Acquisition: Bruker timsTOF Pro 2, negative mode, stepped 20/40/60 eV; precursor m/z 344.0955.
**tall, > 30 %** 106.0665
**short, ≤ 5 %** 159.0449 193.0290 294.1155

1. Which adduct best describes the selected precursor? [M-H]-
2. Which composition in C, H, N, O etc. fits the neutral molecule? C18H19NO4S
3. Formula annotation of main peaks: 106.0665 C7H8N-
4. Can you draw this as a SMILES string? Cc1ccc(NC(=O)CS(=O)Cc2cccc3c2OCCO3)cc1
